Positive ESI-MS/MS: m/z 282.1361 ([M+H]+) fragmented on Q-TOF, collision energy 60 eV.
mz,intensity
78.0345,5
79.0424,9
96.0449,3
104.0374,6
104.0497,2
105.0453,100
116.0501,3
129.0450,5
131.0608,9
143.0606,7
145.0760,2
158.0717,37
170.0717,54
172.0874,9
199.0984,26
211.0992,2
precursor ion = C15H16N5O+
formula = C15H15N5O
rdbe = 11
smiles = Cc1cc(NCc2cc(C)on2)nc(-c2ccncc2)n1
